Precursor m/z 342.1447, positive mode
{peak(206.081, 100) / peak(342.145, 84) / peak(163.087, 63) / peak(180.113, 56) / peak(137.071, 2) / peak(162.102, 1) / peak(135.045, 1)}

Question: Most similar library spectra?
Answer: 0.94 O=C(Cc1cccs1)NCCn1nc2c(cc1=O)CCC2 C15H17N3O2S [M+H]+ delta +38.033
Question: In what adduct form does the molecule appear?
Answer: [M+H]+
Question: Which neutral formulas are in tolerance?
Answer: C10H20F5N3O4 (+0.1 ppm), C18H19N3O4 (-0.4 ppm), C10H23N5O6S (+1.5 ppm), C11H16F5N7 (-3.8 ppm); 27 CHNOPSFCl formulas within 5 ppm
Question: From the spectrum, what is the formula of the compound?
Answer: C18H19N3O4
Question: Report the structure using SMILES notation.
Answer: O=C(Cc1ccc2c(c1)OCO2)NCCn1nc2c(cc1=O)CCC2
Question: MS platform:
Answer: Orbitrap ID-X
Question: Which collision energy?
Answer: NCE 20
